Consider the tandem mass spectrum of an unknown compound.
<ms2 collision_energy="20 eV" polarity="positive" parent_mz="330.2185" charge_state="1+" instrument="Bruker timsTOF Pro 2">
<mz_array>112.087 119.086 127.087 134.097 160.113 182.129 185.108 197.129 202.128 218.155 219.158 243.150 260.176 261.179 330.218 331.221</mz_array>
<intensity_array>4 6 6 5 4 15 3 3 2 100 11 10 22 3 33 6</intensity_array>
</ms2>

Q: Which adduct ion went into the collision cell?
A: [M+H]+
Q: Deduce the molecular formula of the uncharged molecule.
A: C19H27N3O2
Q: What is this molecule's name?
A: 2-(2,5-dimethylphenyl)-5-methyl-4-[(5-propyl-1,2,4-oxadiazol-3-yl)methyl]morpholine
Q: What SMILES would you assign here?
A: CCCc1nc(CN2CC(c3cc(C)ccc3C)OCC2C)no1
